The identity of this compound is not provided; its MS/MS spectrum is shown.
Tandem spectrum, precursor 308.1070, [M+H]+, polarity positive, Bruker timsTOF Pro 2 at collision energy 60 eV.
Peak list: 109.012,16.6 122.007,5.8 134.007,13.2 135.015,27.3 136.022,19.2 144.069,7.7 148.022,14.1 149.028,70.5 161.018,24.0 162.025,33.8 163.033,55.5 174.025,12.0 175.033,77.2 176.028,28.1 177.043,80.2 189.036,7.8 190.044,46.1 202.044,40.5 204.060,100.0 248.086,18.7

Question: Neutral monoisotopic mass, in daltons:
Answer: 307.0991
Question: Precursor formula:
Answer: C14H18N3O3S+
Question: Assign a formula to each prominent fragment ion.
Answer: 204.060 C10H10N3S+; 175.033 C9H7N2S+; 163.033 C8H7N2S+
Question: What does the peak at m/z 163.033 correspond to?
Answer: C8H7N2S+
Question: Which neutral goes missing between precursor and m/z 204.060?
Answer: C4H8O3
Question: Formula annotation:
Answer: C14H17N3O3S
Question: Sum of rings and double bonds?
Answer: 8
Question: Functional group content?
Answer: amide, methoxy, aniline nitrogen, benzene ring, morpholine, thiazole
Question: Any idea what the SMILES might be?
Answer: COCC(=O)Nc1ccc2nc(N3CCOCC3)sc2c1
